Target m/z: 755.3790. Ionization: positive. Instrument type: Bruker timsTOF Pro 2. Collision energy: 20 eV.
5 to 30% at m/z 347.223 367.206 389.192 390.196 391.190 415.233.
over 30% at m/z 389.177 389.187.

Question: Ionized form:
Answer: [2M+Na]+
Question: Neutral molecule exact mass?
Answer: 366.1943
Question: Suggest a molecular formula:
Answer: C22H26N2O3
